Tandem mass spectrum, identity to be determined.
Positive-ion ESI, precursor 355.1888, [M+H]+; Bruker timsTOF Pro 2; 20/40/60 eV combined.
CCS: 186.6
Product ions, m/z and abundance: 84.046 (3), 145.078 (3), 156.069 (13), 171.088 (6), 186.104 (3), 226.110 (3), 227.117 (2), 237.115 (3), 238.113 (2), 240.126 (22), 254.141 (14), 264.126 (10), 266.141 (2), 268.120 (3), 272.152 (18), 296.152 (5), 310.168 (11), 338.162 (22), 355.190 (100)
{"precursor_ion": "C18H23N6O2+", "fragments": "338.162 C18H20N5O2+; 310.168 C17H20N5O+; 296.152 C16H18N5O+; 272.152 C14H18N5O+; 264.126 C15H14N5+; 254.141 C14H16N5+; 240.126 C13H14N5+", "formula": "C18H22N6O2", "rdbe": "11", "smiles": "Cn1c(-c2cn(C)c3ccccc23)nnc1N1CCOC(CC(N)=O)C1"}
